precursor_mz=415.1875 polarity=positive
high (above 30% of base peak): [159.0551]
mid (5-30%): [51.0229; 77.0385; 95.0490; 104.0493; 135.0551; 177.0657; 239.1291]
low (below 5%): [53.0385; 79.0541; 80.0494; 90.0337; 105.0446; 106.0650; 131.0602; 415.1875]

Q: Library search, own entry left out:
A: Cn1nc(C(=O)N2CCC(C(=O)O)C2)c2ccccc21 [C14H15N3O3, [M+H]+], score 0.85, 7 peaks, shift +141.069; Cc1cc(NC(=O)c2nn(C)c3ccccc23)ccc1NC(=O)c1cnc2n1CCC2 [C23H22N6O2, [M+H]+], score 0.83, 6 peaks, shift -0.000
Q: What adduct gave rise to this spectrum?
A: [M+H]+
Q: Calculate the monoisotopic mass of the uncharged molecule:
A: 414.1804
Q: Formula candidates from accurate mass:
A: C23H22N6O2 (-0.5 ppm), C19H31Cl2F3N2 (-3.4 ppm), C18H30F4N2S2 (+3.8 ppm), C17H32F2N2O3S2 (-4.9 ppm); 68 CHNOPSFCl formulas within 5 ppm
Q: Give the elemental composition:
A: C23H22N6O2
Q: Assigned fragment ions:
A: 177.0657 C9H9N2O2+, 159.0551 C9H7N2O+, 135.0551 C7H7N2O+, 104.0493 C7H6N+, 77.0385 C6H5+
Q: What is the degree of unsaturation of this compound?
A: 16
Q: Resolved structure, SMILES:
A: Cc1cc(NC(=O)c2nn(C)c3ccccc23)ccc1NC(=O)c1cnn2c1CCC2
Q: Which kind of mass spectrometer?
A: Orbitrap ID-X, MSn scans merged into one pseudo-MS2
Q: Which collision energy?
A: merged NCE 20/30/40/60
